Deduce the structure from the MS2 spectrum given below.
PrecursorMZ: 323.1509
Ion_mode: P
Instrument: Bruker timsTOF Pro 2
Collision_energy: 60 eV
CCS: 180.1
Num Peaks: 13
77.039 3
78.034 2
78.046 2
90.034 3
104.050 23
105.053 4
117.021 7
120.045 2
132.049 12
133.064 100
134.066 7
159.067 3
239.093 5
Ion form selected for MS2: [M+H]+
Anyone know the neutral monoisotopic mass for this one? 322.1430
Which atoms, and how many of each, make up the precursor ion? C18H19N4O2+
Formula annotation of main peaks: 239.093 C13H11N4O+; 159.067 C8H7N4+; 133.064 C9H9O+; 104.050 C7H6N+; 77.039 C6H5+
What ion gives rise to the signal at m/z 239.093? C13H11N4O+
What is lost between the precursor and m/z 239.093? C5H8O
Diagnostic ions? 77.039 = phenyl
Elemental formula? C18H18N4O2
IHD? 12
Substructure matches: amide, benzene ring
Predicted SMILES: CCC1CN(C(=O)c2ccc3c(c2)nnn3C)c2ccccc2O1
Known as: 2-ethyl-4-(1-methyl-1H-1,2,3-benzotriazole-5-carbonyl)-3,4-dihydro-2H-1,4-benzoxazine
